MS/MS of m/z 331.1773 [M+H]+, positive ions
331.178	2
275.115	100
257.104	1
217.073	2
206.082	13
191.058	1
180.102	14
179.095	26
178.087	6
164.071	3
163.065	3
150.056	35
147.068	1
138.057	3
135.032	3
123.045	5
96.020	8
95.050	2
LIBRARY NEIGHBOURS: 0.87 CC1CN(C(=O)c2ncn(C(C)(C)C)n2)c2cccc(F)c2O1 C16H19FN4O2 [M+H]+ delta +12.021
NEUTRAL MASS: 330.1692
CANDIDATE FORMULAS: C15H27N2O4P (-2.5 ppm), C17H22N4O3 (+2.5 ppm), C15H24F2N4S (+3.2 ppm), C13H28ClFN2O4 (-6.5 ppm), C15H21F3N4O (+9.9 ppm); 39 CHNOPSFCl formulas within 10 ppm
FORMULA: C17H22N4O3
PRECURSOR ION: C17H23N4O3+
SMILES: COc1ccc2c(c1)N(C(=O)c1ncn(C(C)(C)C)n1)CC(C)O2
INSTRUMENT: Bruker timsTOF Pro 2
COLLISION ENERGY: stepped 20/40/60 eV
CCS: 179.5
